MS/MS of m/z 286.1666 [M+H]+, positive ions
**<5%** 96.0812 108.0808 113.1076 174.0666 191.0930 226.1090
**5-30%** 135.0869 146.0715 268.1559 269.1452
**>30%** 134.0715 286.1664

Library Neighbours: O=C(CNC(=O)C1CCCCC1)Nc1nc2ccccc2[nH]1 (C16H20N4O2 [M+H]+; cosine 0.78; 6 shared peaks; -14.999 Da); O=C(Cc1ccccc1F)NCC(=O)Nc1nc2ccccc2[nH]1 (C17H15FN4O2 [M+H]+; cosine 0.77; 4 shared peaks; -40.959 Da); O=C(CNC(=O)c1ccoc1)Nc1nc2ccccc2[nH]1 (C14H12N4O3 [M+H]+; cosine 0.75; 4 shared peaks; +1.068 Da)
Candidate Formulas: C15H19N5O (+1.3 ppm), C15H27NS2 (+2.9 ppm), C13H24N3O2P (-4.5 ppm), C14H24ClN3O (-5.1 ppm), C9H21F2N5O3 (-6.7 ppm); 15 CHNOPSFCl formulas within 10 ppm
Formula: C15H19N5O
Fragments: 268.1559 C15H18N5+, 146.0715 C8H8N3+, 134.0715 C7H8N3+
Neutral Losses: H2O (water) to 268.1559
Smiles: Cc1nn(CC(=O)N2CC3CCC3(N)C2)c2ncccc12
Instrument: Bruker timsTOF Pro 2
Collision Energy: 20 eV
Ccs: 169.5
